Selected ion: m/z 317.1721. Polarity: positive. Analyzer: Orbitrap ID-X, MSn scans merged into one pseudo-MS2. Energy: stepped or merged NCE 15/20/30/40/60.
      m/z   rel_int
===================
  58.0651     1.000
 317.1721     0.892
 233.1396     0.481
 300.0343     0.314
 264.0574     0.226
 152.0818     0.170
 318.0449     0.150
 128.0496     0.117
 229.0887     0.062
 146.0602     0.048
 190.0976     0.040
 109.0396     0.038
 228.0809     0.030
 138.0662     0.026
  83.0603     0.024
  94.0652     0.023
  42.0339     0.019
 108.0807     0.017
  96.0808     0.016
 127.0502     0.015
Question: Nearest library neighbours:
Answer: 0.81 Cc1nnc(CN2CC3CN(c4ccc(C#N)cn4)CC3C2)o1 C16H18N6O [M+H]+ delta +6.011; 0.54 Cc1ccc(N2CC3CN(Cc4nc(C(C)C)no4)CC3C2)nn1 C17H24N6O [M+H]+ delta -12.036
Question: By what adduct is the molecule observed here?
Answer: [M+H]+
Question: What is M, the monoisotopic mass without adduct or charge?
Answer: 316.1648
Question: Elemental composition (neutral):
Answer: C15H20N6O2
Question: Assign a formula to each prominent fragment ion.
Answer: 233.1396 C12H17N4O+, 190.0976 C10H12N3O+, 152.0818 C7H10N3O+, 109.0396 C5H5N2O+, 58.0651 C3H8N+
Question: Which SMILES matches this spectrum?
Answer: C12CN(Cc3nc(C)no3)CC1CN(c1nccc(OC)n1)C2
